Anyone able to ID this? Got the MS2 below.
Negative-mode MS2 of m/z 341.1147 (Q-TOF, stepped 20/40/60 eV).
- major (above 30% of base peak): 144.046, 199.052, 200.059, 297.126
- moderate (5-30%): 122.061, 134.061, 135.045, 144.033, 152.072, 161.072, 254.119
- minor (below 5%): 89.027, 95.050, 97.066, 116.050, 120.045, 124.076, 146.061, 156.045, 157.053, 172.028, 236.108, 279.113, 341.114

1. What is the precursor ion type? [M-H]-
2. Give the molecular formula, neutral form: C18H18N2O5
3. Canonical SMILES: O=C(NC(C(=O)O)c1ccc2c(c1)CCO2)c1noc2c1CCCC2
